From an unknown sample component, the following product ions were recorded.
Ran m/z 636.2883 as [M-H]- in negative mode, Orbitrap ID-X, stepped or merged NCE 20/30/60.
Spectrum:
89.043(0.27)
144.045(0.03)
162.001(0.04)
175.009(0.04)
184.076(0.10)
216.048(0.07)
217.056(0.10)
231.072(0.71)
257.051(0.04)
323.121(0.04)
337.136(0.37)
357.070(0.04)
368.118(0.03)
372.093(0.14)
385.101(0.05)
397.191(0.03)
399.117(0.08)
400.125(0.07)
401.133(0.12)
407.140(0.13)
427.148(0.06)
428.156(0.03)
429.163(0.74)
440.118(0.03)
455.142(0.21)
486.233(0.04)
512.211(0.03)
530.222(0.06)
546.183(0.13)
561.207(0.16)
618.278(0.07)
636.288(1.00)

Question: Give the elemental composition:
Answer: C38H43N3O4S
Question: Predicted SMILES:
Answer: CCOc1ccc(-c2ccc(Cn3c(CC(C)(C)C(=O)O)c(SC(C)(C)C)c4cc(OCc5ccc(C)cn5)ccc43)cc2)cn1
Question: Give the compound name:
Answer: Fiboflapon
